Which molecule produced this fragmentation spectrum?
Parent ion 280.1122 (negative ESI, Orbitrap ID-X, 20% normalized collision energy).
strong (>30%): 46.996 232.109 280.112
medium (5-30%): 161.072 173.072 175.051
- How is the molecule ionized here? [M-H]-
- The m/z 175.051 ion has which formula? C9H7N2O2-
- What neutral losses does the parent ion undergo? CH4S (methanethiol) to 232.109
- Give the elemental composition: C13H19N3O2S
- Annotated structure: C(CC(N)C(=O)Nc1cccc(C(=O)NC)c1)SC
